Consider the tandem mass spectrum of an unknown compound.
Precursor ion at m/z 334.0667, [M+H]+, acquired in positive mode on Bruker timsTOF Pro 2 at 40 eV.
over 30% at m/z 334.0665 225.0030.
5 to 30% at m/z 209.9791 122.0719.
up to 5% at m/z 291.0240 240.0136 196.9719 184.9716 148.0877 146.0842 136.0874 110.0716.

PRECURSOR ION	C14H17BrN5+
FORMULA	C14H16BrN5
GROUPS	aniline nitrogen; piperidine; pyrimidine; aryl bromide
SMILES	c1nc(C2CCCN(c3cc(C)ncn3)C2)ncc1Br
